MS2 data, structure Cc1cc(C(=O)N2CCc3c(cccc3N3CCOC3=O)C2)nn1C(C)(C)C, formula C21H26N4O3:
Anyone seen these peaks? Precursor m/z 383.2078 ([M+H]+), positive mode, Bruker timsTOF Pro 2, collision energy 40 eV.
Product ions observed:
219.113 999 C12H15N2O2+
109.040 950 C5H5N2O+
202.087 184 C12H12NO2+
327.145 114 C17H19N4O3+
217.097 78 C12H13N2O2+
158.097 43 C11H12N+
190.087 37 C11H12NO2+
130.066 20 C9H8N+
